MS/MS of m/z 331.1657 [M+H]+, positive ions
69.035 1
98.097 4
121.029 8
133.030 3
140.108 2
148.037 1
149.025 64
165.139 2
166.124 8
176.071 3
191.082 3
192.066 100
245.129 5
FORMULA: C18H22N2O4
SMILES: CC1(C)CN(C(=O)C2CC2)CCN1C(=O)c1cccc(C(=O)O)c1
NAME: 3-(4-cyclopropanecarbonyl-2,2-dimethylpiperazine-1-carbonyl)benzoic acid
INSTRUMENT: Bruker timsTOF Pro 2
COLLISION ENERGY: 40 eV
CCS: 186.1
